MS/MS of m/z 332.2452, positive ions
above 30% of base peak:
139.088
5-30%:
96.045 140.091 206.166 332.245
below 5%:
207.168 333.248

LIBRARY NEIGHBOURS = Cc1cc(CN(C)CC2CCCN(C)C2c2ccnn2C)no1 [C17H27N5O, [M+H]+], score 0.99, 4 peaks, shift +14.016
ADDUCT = [M+H]+
CANDIDATE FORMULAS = C18H29N5O (+2.2 ppm), C16H34N3O2P (-2.8 ppm), C17H34ClN3O (-3.4 ppm), C18H37NS2 (+3.6 ppm), C17H33NO5 (+6.2 ppm); 8 CHNOPSFCl formulas within 10 ppm
FORMULA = C18H29N5O
SMILES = CCN1CCCC(CN(C)Cc2ncc(C)o2)C1c1cnn(C)c1
INSTRUMENT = Bruker timsTOF Pro 2
COLLISION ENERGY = 20 eV
CCS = 178.7
